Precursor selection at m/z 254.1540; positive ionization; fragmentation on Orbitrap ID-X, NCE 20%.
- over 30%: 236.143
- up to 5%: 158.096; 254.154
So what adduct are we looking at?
[M+H]+
Predicted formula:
C17H19NO
Looking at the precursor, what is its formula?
C17H20NO+
Formula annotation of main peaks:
236.143 C17H18N+
Q: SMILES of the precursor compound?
OC(c1ccccc1)(c1ccccc1)C1CCCN1
